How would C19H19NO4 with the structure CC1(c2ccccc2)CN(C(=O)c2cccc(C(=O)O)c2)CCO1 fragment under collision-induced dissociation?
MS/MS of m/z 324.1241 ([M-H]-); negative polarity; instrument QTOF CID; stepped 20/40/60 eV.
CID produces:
77.039 9 C6H5-
119.051 2 C8H7O-
121.030 47 C7H5O2-
133.066 18 C9H9O-
142.066 2 C10H8N-
280.134 27 C18H18NO2-
324.124 100 C19H18NO4-
